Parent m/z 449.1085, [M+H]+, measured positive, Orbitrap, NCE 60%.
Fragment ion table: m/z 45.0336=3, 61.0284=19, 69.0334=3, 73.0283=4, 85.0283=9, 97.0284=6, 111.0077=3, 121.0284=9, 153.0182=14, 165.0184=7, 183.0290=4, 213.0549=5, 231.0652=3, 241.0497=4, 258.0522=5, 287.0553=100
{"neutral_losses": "C6H10O5 (an anhydrohexose) to 287.0553", "formula": "C21H20O11", "smiles": "c1(O)ccc(-c2oc3cc(O)cc(O)c3c(=O)c2OC2OC(CO)C(O)C(O)C2O)cc1"}
